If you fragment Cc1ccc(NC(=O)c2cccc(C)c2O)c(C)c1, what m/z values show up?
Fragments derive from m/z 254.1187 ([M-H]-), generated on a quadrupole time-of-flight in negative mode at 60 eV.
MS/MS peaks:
77.038 <25> = C6H5-
105.035 <24> = C7H5O-
106.043 <380> = C7H6O-
107.051 <1000> = C7H7O-
120.082 <223> = C8H10N-
121.066 <39> = C8H9O-
CCS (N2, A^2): 161.9
